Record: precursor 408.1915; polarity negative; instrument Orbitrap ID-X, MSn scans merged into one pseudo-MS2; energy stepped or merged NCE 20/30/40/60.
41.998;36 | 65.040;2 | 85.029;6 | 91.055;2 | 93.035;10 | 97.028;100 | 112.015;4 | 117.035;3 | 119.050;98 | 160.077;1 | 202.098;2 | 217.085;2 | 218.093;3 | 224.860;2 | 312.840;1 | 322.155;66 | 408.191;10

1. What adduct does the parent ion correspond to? [M-H]-
2. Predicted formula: C23H27N3O4
3. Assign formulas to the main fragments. 322.155 C19H20N3O2-; 119.050 C8H7O-; 97.028 C3H3N3O-
4. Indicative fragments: 41.998 = cyanate
5. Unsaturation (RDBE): 12
6. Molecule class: Phenoxyacetic acid derivatives
7. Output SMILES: C(CCc1nn(Cc2ccc(C)cc2)c(=O)[nH]1)c1ccc(OC(C)(C)C(=O)O)cc1
